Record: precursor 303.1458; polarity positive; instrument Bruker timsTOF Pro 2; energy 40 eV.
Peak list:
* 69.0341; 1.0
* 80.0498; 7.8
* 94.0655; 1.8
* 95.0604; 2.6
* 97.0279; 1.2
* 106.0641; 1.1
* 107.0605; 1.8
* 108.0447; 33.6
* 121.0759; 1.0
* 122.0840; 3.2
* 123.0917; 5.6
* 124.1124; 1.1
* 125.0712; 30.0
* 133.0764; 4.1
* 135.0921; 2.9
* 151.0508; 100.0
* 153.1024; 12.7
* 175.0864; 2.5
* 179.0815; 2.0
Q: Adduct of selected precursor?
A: [M+H]+
Q: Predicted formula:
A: C15H18N4O3
Q: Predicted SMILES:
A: Cc1ccc(O)c(NC(=O)C2CCOC2c2ccnn2C)n1
Q: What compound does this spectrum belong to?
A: (2R,3R)-N-(3-hydroxy-6-methylpyridin-2-yl)-2-(1-methyl-1H-pyrazol-5-yl)oxolane-3-carboxamide
